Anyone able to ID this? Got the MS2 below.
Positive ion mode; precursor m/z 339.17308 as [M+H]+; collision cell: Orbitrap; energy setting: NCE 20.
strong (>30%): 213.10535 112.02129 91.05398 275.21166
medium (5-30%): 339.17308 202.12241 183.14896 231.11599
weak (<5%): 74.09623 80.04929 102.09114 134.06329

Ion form [M+H]+; neutral M computed as 339.17308 - 1.0073 = 338.1658.
There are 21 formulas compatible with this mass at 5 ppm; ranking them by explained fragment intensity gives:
C17H26N2O3S -1.8 ppm, 100%
C11H27N6O2PS +1.2 ppm, 89%
C10H23FN8O2S +2.8 ppm, 89%
The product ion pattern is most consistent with C17H26N2O3S (mass error -1.8 ppm, RDBE 6).
Interpretation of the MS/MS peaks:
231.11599 C10H19N2O2S+, loss of C7H8O
213.10535 C10H17N2OS+, loss of C7H10O2
183.14896 C10H19N2O+, loss of C7H8O2S
112.02129 C5H6NS+, loss of C12H21NO3
91.05398 C7H7+, loss of C10H20N2O3S; benzyl/tropylium
Structural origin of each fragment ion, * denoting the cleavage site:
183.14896 *N1CCC(C(=O)N(CC)CC)CC1
91.05398 *Cc1ccccc1
Structure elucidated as S(=O)(=O)(Cc1ccccc1)N1CCC(C(=O)N(CC)CC)CC1; its formula is C17H26N2O3S.
